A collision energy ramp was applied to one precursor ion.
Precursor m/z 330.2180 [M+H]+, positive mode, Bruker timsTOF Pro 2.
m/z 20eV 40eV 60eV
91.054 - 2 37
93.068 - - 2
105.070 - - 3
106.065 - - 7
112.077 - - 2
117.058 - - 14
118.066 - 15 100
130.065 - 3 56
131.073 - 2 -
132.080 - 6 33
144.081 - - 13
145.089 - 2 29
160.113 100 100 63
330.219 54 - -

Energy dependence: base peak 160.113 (C11H14N+) at low CE -> 118.066 (C8H8N+) at high CE.
- Formula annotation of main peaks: 160.113 C11H14N+; 145.089 C10H11N+; 144.081 C10H10N+; 132.080 C9H10N+; 130.065 C9H8N+; 118.066 C8H8N+; 117.058 C8H7N+; 91.054 C7H7+
- What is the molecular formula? C19H27N3O2
- Inferred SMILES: C1Cc2ccccc2N(CCC(=O)NC2CCC(=O)N(C)C2)C1C
